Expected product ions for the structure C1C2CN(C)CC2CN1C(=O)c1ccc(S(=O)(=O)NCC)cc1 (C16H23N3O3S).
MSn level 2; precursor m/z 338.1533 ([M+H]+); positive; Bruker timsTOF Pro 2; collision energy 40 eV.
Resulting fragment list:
s (30-100%): 148.076 [C9H10NO+] 212.038 [C9H10NO3S+] 230.142 [C14H18N2O+] 338.155 [C16H24N3O3S+] | m (5-30%): 121.029 | w (0-5%): 96.081 [C6H10N+] 105.033 [C7H5O+] 110.097 [C7H12N+] 295.111 [C14H19N2O3S+]
